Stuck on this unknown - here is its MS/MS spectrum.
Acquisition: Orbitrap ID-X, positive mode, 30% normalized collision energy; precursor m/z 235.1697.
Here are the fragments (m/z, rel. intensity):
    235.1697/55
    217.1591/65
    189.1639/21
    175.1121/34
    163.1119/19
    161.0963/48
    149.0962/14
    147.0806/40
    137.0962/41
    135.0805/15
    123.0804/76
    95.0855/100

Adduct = [M+H]+
Neutral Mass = 234.1620
Fragments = 217.1591 C15H21O+, 123.0804 C8H11O+, 95.0855 C7H11+
Formula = C15H22O2
Class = Prenol lipids / Sesquiterpenoids
Np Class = Terpenoids > Sesquiterpenoids > Eremophilane sesquiterpenoids
Smiles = CC(C)=C1CC2(C)C(=CC1=O)CCC(O)C2C
Name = Isopetasol
